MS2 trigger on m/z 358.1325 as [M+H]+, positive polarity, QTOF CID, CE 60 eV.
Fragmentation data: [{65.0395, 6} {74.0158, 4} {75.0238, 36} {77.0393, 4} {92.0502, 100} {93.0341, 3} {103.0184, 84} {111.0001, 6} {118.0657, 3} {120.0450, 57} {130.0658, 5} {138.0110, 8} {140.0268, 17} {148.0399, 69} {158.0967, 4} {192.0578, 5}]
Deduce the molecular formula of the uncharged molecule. C19H20ClN3O2
Compound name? N1-{[1-(4-chlorophenyl)pyrrolidin-3-yl]methyl}benzene-1,3-dicarboxamide
Which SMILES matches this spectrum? NC(=O)c1cccc(C(=O)NCC2CCN(c3ccc(Cl)cc3)C2)c1
